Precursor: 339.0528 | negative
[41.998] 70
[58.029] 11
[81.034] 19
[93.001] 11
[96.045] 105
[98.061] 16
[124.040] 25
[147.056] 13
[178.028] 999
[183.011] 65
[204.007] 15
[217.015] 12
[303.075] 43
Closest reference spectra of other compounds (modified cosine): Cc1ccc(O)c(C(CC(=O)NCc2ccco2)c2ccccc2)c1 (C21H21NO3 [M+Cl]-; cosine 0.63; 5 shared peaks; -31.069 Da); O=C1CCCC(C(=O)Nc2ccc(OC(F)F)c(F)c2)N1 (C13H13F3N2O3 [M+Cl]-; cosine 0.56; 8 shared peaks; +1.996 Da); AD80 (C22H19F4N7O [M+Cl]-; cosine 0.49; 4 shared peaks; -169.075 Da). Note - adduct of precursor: [M+Cl]-. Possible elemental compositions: C13H12F4N2O2 (-0.3 ppm), C9H20O9S (+2.0 ppm), C11H17N2O6P (+3.2 ppm); 35 CHNOPSFCl formulas within 5 ppm. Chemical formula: C13H12F4N2O2. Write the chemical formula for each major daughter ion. 303.075 C13H11F4N2O2-; 178.028 C7H4F4N-; 96.045 C5H6NO-; 41.998 CNO-. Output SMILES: O=C1CCCC(C(=O)Nc2ccc(F)c(C(F)(F)F)c2)N1. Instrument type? Orbitrap ID-X. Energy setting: NCE 60%.
